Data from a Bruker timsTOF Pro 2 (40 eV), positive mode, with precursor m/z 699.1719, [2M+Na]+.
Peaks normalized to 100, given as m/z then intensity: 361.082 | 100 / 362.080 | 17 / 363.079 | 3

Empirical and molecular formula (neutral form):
C13H17F3N2O3S
What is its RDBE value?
5
